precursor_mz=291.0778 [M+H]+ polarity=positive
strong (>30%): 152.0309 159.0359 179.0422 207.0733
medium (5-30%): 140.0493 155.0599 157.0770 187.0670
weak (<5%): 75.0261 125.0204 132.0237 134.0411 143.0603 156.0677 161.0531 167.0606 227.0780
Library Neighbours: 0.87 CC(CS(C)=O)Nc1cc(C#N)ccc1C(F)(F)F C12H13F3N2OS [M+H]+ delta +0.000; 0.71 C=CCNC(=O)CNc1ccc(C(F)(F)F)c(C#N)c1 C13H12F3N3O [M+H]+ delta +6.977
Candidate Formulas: C14H11FN2O4 (+0.8 ppm), C12H13F3N2OS (+1.6 ppm), C6H16ClFN6O2S (-7.9 ppm); 55 CHNOPSFCl formulas within 10 ppm
Formula: C12H13F3N2OS
Groups: aniline nitrogen; nitrile; benzene ring; trifluoromethyl
Smiles: CC(CNc1cc(C#N)ccc1C(F)(F)F)S(C)=O
Instrument: Bruker timsTOF Pro 2
Collision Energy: 40 eV
Ccs: 160.1
